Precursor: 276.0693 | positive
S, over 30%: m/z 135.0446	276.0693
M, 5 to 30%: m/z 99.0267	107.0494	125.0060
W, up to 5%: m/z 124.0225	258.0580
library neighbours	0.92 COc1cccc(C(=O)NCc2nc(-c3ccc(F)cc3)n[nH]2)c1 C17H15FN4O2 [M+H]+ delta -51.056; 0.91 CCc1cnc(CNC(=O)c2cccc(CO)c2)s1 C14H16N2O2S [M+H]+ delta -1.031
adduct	[M+H]+
formula	C14H13NO3S
fragments	135.0446 C8H7O2+, 125.0060 C6H5OS+, 107.0494 C7H7O+, 99.0267 C5H7S+
smiles	Cc1cscc1C(=O)NCc1ccc(C(=O)O)cc1
instrument	Bruker timsTOF Pro 2
collision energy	20 eV
ccs	166.4
